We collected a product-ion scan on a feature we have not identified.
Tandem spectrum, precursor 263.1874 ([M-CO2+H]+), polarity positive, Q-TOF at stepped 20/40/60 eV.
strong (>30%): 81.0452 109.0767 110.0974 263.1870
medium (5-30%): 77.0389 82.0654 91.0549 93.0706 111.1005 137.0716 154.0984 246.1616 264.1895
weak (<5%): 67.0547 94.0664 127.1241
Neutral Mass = 306.1692
Precursor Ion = C14H23N4O+
Fragments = 137.0716 C7H9N2O+; 110.0974 C7H12N+; 109.0767 C6H9N2+; 93.0706 C7H9+; 91.0549 C7H7+; 82.0654 C5H8N+; 81.0452 C4H5N2+; 77.0389 C6H5+
Formula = C15H22N4O3
Rdbe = 7
Groups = amide, tertiary amine, piperidine, morpholine
Smiles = CN1CCC2OCCN(C(=O)c3cc(C(N)=O)cn3C)C2C1
Name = 1-methyl-5-{6-methyl-octahydro-2H-pyrido[4,3-b][1,4]oxazine-4-carbonyl}-1H-pyrrole-3-carboxamide
